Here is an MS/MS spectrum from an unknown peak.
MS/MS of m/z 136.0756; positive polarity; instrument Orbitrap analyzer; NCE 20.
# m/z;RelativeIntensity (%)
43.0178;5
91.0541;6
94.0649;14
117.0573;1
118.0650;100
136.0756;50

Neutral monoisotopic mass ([M+H]+): 136.0756 - 1.0073 = 135.0683 Da
Result: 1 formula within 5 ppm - C8H9NO, -0.7 ppm, RDBE 5.
My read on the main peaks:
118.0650 C8H8N+, loss of water (H2O)
94.0649 C6H8N+, loss of C2H2O
91.0541 C7H7+, loss of CH3NO
43.0178 C2H3O+, loss of C6H7N
Fragment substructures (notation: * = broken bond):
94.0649 *c1ccccc1N
The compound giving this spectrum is 2'-Aminoacetophenone, C8H9NO, SMILES CC(=O)c1ccccc1N.
Compound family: Organooxygen compounds / Carbonyl compounds
